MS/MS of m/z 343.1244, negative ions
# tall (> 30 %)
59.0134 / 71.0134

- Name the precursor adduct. [M-H]-
- Formulas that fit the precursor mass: C12H24O11 (-0.5 ppm), C13H23ClF2N2O4 (+0.7 ppm), C9H22ClFN8OS (+2.0 ppm), C15H14F2N8 (+2.1 ppm), C17H20N4O2S (+2.8 ppm); 35 CHNOPSFCl formulas within 5 ppm
- Which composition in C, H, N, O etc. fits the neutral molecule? C12H24O11
- Classify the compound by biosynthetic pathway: Carbohydrates / Saccharides
- Inferred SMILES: OCC(O)C(O)C(OC1OC(CO)C(O)C(O)C1O)C(O)CO
- Producer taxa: Helianthus annuus
- Instrument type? Orbitrap ID-X
- CE: NCE 60%
